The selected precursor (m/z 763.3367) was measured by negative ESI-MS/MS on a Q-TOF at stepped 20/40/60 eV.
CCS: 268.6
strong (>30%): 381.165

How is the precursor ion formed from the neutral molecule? [2M-H]-. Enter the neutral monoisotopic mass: 382.1729. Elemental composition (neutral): C17H21F3N6O.
